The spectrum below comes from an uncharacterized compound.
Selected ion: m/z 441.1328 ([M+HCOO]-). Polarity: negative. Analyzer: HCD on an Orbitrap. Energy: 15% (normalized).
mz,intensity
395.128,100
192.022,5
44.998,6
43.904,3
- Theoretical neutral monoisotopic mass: 396.1353
- Which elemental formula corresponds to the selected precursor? C22H22ClN4O4-
- what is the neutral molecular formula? C21H21ClN4O2
- Functional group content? lactam; urea; benzene ring; indole; aryl chloride
- Suggested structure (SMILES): Cc1cc2cc(CNC(=O)NC3CC(=O)N(c4ccc(Cl)cc4)C3)ccc2[nH]1
